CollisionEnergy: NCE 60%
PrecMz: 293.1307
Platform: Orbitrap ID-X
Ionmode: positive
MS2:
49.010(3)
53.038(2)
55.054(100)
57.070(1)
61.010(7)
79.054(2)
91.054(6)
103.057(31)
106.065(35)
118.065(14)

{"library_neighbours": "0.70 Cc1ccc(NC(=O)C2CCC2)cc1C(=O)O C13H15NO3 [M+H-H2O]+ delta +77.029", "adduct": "[M+H]+", "candidate_formulas": "C8H17FN8OS (+1.4 ppm), C13H22FO4P (-1.9 ppm), C15H20N2O2S (-3.9 ppm), C9H19F3N2O5 (-4.0 ppm); 15 CHNOPSFCl formulas within 5 ppm", "formula": "C15H20N2O2S", "diagnostic_ions": "91.054 = benzyl/tropylium", "smiles": "CSCC(C)(C)C(=O)N1CC(=O)Nc2ccccc2C1"}
